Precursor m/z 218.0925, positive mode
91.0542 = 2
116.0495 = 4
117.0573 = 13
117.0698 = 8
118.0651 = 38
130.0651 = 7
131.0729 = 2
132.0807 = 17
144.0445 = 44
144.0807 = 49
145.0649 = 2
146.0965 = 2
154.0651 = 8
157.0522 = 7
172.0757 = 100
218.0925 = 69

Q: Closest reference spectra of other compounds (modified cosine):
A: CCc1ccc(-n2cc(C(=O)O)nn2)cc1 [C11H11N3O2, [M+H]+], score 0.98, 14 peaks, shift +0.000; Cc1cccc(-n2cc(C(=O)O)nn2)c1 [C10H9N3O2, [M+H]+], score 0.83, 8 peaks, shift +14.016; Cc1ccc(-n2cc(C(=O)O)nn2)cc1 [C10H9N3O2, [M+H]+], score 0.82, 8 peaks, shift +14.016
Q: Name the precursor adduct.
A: [M+H]+
Q: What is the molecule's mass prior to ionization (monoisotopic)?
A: 217.0851
Q: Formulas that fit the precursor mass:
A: C11H11N3O2 (+0.4 ppm), C8H15ClF3N (+3.3 ppm), C6H14F3N3S (-3.8 ppm), C6H12ClN7 (+4.4 ppm); 5 CHNOPSFCl formulas within 5 ppm
Q: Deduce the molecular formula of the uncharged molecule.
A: C11H11N3O2
Q: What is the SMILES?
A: CCc1ccccc1-n1cc(C(=O)O)nn1
Q: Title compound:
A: 1-(2-ethylphenyl)-1H-1,2,3-triazole-4-carboxylic acid
Q: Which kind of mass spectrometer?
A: Orbitrap ID-X
Q: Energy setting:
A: 20% (normalized)
